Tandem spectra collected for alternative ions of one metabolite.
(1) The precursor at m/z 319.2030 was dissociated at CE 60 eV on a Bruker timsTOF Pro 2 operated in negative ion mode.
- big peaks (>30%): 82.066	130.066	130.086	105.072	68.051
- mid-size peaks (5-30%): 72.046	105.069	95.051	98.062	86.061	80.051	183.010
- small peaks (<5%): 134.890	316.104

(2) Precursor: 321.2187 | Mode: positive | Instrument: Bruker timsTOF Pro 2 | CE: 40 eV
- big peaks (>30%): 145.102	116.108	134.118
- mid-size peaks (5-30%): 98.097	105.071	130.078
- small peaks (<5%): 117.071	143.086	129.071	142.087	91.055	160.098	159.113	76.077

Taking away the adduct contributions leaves 320.2103 from 319.2030 as [M-H]-, 320.2114 from 321.2187 as [M+H]+.
Composition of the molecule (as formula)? C18H28N2O3. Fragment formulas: from the [M-H]- precursor, 130.066 C9H8N-; 105.072 C8H9-; 82.066 C5H8N-; 72.046 C3H6NO-; 68.051 C4H6N-. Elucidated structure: Cc1ccc2c(c1)C(NC(=O)N(CC(C)O)C(C)CO)CCC2.
